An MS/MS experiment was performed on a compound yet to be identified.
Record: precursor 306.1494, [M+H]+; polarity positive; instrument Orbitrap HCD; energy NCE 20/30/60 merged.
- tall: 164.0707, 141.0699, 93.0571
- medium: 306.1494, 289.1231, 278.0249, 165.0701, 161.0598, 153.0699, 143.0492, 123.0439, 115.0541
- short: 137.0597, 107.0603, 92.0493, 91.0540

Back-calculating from [M+H]+, 306.1494 - 1.0073 yields a neutral mass of 305.1421 Da.
Within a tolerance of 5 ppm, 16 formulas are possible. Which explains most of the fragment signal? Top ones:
C20H19NO2 +1.8 ppm, 97%
C17H20FNO3 -2.0 ppm, 95%
C10H17F2N7O2 +3.1 ppm, 85%
Rather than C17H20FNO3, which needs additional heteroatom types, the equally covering C20H19NO2 is selected (+1.8 ppm, RDBE 12).
Reading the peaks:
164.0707 C9H10NO2+, loss of C11H10
161.0598 C10H9O2+, loss of C10H11N
143.0492 C10H7O+, loss of C10H13NO
141.0699 C11H9+, loss of C9H11NO2
123.0439 C7H7O2+, loss of C13H13N
115.0541 C9H7+, loss of C11H13NO2
93.0571 C6H7N+, loss of C14H13O2
Structure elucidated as Oc1cc2c(cc1O)C(Cc1cccc3ccccc13)NCC2; its formula is C20H19NO2.
Into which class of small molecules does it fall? Tetrahydroisoquinolines
